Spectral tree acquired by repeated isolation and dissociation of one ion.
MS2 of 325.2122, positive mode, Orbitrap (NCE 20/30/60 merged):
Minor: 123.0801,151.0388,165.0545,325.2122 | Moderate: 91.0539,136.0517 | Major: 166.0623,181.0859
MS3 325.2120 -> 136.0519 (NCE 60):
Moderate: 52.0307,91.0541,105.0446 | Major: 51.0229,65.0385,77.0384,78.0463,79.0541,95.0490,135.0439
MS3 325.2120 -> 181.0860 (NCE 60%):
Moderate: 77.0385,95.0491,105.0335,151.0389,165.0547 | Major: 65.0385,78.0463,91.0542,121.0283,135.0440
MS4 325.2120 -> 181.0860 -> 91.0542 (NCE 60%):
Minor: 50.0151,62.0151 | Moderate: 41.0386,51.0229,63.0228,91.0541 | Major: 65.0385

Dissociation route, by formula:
C17H29N2O4+ -(C9H21N2O2)-> C8H8O2+
C17H29N2O4+ -(C7H16N2O)-> C10H13O3+ -(C3H6O3)-> C7H7+
Adduct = [M+H]+
Formula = C17H28N2O4
Smiles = COc1ccc(CNCCCN2CCOCC2)c(OC)c1OC
